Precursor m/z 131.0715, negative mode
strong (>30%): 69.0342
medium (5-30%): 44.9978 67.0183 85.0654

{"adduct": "[M-H]-", "neutral_mass": "132.0786", "candidate_formulas": "C6H12O3 (+1.0 ppm)", "formula": "C6H12O3", "neutral_losses": "CH2O2 (formic acid (or H2O + CO)) to 85.0654", "groups": "carboxylic acid, alcohol", "smiles": "CC(C)CC(O)C(=O)O", "name": "(R)-2-Hydroxy-4-methylpentanoic acid", "instrument": "Orbitrap ID-X", "collision_energy": "NCE 60"}
